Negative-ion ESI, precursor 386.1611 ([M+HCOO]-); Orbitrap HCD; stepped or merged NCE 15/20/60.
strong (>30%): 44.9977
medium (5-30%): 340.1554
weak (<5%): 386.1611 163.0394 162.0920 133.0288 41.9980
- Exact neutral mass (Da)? 341.1627
- Which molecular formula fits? C20H23NO4
- Which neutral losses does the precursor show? CH2O2 (formic acid from the adduct) to 340.1554
- Characteristic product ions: 41.9980 = cyanate
- Connectivity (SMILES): CCC(C(=O)NCCC(O)c1ccc2c(c1)OCO2)c1ccccc1
